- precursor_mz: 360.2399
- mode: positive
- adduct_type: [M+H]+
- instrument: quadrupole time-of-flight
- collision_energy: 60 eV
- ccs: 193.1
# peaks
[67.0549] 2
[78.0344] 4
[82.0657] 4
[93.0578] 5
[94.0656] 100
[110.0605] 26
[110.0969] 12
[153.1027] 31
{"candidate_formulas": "C19H29N5O2 (+1.4 ppm), C14H30ClN9 (+3.8 ppm), C16H33N5O2S (-8.0 ppm), C14H27F2N9 (-8.7 ppm); 20 CHNOPSFCl formulas within 10 ppm", "formula": "C19H29N5O2", "smiles": "Cc1nc(CN2CCC(CNC(=O)NCc3ccn(C)c3)CC2)oc1C"}
